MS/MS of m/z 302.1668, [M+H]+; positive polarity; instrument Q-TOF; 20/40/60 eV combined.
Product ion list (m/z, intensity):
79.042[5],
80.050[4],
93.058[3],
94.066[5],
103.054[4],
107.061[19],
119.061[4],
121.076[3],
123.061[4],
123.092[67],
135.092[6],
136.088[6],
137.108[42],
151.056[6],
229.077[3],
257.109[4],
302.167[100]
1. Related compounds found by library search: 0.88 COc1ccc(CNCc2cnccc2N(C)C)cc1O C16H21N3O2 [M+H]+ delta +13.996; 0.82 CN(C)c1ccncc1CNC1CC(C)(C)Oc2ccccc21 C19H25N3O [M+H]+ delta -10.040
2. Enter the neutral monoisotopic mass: 301.1590
3. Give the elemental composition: C17H20FN3O
4. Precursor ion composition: C17H21FN3O+
5. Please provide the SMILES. O1CCC(NCc2cnccc2N(C)C)c2cc(F)ccc21
